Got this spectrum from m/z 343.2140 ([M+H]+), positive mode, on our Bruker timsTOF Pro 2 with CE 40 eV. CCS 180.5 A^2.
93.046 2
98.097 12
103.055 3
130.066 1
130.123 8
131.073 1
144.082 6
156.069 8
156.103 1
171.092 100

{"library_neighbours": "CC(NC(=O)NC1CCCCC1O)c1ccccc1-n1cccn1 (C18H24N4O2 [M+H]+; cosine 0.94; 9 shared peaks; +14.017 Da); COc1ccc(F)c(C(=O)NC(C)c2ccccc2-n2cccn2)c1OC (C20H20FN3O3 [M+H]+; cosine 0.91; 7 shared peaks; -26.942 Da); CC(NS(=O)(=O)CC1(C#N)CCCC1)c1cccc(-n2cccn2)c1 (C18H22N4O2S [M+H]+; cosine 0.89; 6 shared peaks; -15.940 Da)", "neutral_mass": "342.2056", "formula": "C19H26N4O2", "fragments": "171.092 C11H11N2+, 156.069 C10H8N2+, 98.097 C6H12N+", "smiles": "COC1CN(C(=O)NC(C)c2ccccc2-n2cccn2)CCC1C"}
